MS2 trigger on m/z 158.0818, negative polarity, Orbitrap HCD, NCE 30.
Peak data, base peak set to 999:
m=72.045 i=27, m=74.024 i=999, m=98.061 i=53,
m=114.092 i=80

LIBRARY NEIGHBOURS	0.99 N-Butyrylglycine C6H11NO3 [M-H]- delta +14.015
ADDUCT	[M-H]-
FORMULA	C7H13NO3
FRAGMENTS	114.092 C6H12NO-, 98.061 C5H8NO-, 74.024 C2H4NO2-
CLASS	Carboxylic acids and derivatives / Amino acids, peptides, and analogues
GROUPS	carboxylic acid; amide
SMILES	CC(C)CC(=O)NCC(=O)O
NAME	N-Isovaleroylglycine
